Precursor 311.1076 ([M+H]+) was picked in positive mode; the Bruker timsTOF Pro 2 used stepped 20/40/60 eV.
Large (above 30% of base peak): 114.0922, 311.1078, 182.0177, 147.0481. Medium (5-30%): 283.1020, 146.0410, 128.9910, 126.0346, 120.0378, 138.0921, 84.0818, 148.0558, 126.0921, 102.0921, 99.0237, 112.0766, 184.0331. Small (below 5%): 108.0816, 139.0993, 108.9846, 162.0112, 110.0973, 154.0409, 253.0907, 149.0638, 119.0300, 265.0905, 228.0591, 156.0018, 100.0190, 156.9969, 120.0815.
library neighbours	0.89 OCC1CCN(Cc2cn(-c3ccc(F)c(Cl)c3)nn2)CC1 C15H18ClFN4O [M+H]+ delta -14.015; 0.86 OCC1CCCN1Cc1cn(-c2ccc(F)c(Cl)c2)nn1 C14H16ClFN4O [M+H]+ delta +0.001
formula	C14H16ClFN4O
smiles	C1CC(CO)N(Cc2cn(-c3cc(F)cc(Cl)c3)nn2)C1
name	(1-{[1-(3-chloro-5-fluorophenyl)-1H-1,2,3-triazol-4-yl]methyl}pyrrolidin-2-yl)methanol
